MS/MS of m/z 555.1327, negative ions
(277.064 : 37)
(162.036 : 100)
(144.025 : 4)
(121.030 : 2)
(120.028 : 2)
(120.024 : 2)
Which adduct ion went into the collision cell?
[2M-H]-
What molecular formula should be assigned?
C13H11FN2O4
What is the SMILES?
O=C(O)CCNC(=O)c1cc(-c2ccc(F)cc2)on1
Name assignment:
3-{[5-(4-fluorophenyl)-1,2-oxazol-3-yl]formamido}propanoic acid
Instrument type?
Bruker timsTOF Pro 2
Collision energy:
20/40/60 eV combined
Collision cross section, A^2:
217.5
